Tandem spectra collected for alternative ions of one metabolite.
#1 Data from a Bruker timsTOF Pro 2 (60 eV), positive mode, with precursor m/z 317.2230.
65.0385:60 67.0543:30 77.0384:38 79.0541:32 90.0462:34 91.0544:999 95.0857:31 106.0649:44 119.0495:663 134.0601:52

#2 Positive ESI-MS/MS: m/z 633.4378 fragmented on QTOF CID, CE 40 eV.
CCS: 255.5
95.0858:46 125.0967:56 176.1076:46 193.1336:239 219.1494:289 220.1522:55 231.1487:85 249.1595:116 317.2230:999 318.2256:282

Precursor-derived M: 316.2157 from 317.2230 as [M+H]+; 316.2153 from 633.4378 as [2M+H]+.
{"formula": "C19H28N2O2", "fragments": "from the [M+H]+ precursor, 134.0601 C8H8NO+, 119.0495 C8H7O+, 106.0649 C7H8N+, 91.0544 C7H7+, 65.0385 C5H5+", "smiles": "CCCNC(=O)c1cccc(CNC2CCOC3(CCC3)C2)c1"}
